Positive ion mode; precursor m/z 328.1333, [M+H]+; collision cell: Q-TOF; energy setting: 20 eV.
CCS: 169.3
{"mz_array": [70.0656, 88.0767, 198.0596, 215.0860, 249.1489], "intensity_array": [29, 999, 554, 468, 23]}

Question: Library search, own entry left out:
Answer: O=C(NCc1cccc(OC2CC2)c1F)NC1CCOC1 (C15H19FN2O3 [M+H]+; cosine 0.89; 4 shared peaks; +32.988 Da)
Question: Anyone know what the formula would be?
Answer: C14H21N3O4S
Question: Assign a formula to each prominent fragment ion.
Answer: 215.0860 C9H15N2O2S+; 198.0596 C9H12NO2S+; 88.0767 C4H10NO+
Question: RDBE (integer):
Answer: 6
Question: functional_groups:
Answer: alcohol, aniline nitrogen, sulfonamide, urea, benzene ring
Question: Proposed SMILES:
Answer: CN(c1cccc(CNC(=O)NC2CC(O)C2)c1)S(C)(=O)=O
